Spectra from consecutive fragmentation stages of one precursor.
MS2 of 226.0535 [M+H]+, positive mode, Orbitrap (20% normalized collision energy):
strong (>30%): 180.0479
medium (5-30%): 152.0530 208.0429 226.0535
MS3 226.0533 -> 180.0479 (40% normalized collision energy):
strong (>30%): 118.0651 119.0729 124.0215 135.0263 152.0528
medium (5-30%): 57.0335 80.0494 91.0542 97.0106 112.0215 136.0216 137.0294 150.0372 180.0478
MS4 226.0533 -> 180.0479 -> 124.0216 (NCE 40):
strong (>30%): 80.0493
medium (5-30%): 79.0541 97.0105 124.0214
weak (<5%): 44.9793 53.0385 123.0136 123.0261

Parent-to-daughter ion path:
C10H12NO3S+ -(CH2O2)-> C9H10NOS+ -(C3H4O)-> C6H6NS+
1. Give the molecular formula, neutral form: C10H11NO3S
2. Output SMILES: O=C(O)CN1C(=O)CCCc2sccc21
